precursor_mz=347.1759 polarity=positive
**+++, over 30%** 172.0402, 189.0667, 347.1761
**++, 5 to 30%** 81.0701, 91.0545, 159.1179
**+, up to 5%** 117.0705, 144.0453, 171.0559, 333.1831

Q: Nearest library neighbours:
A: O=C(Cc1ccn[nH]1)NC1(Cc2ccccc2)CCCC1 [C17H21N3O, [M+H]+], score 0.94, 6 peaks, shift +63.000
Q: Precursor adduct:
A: [M+H]+
Q: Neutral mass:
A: 346.1681
Q: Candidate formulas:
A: C13H24FN6O2P (+1.1 ppm), C22H22N2O2 (+1.4 ppm), C18H28ClFO3 (-7.2 ppm); 55 CHNOPSFCl formulas within 10 ppm
Q: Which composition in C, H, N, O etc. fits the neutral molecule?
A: C22H22N2O2
Q: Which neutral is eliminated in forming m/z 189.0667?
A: C12H14
Q: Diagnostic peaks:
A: 91.0545 = benzyl/tropylium
Q: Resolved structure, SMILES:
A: O=C(NC1CCCC(c2ccccc2)C1)c1cc2ccccc2c(=O)[nH]1
Q: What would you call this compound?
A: 1-oxo-N-(3-phenylcyclohexyl)-1,2-dihydroisoquinoline-3-carboxamide
Q: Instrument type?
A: Bruker timsTOF Pro 2
Q: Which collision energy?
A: 20 eV
Q: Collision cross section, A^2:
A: 191.3
